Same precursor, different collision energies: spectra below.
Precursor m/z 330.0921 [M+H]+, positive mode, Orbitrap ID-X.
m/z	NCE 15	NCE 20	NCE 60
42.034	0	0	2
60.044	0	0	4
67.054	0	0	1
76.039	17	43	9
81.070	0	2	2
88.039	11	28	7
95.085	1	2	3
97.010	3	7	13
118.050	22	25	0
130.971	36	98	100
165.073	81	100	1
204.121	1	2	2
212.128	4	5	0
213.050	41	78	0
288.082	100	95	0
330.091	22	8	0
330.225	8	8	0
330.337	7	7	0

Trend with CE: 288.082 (C13H19ClNO2S+) dominant early, 130.971 (C5H4ClS+) dominant late.
Fragments: 288.082 C13H19ClNO2S+; 213.050 C11H14ClS+; 165.073 C10H13S+; 130.971 C5H4ClS+; 118.050 C4H8NO3+; 88.039 C3H6NO2+; 76.039 C2H6NO2+
Formula: C15H20ClNO3S
Smiles: CC(=O)N(CC(=O)O)CC1(c2ccc(Cl)s2)CCCCC1
